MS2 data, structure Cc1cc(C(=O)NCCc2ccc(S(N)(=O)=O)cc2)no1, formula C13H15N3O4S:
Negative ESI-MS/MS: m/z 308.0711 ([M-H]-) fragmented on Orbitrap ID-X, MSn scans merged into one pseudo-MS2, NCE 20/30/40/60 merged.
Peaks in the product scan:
**Major (30-100%)** 82.029, 225.034
**Moderate (5-30%)** 41.998, 61.970, 63.962, 78.973, 79.981, 169.020, 308.071
**Minor (0-5%)** 77.965, 118.066, 138.971, 182.028
